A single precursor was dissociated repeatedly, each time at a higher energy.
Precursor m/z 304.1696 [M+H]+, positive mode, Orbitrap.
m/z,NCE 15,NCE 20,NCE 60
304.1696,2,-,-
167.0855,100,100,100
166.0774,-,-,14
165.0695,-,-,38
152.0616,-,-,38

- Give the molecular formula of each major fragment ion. 167.0855 C13H11+; 166.0774 C13H10+; 165.0695 C13H9+
- Formula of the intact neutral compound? C21H21NO
- Structure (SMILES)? c1ccc(CNC(c2ccccc2)c2ccccc2)c(OC)c1
